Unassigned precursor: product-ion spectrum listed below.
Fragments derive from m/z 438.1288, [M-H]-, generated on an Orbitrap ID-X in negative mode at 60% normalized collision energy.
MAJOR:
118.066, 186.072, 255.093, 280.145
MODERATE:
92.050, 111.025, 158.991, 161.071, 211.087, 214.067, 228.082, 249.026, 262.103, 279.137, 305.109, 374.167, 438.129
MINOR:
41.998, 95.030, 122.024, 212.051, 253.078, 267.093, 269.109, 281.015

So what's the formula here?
C23H22FN3O3S
Enter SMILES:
N1(C(=O)c2cccc(NS(=O)(=O)c3cccc(F)c3)c2)CCN(c2ccccc2)CC1
